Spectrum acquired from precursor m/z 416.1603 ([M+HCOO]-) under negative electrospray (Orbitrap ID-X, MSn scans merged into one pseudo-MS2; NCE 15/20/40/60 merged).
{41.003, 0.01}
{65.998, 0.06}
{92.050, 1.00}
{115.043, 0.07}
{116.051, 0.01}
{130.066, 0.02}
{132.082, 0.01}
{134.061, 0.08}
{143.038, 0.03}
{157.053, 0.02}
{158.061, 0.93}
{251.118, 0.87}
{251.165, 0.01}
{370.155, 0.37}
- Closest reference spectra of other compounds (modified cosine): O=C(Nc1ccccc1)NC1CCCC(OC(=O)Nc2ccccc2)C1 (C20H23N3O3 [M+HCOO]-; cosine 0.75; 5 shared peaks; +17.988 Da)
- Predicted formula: C23H21N3O2
- Main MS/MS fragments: 370.155 C23H20N3O2-; 251.118 C16H15N2O-; 158.061 C10H8NO-; 143.038 C9H5NO-; 134.061 C8H8NO-; 115.043 C8H5N-; 92.050 C6H6N-
- Substructures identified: amide, lactam, aniline nitrogen, benzene ring
- What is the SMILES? CC1(CC(=O)Nc2ccccc2)Nc2ccccc2C(=O)N1c1ccccc1
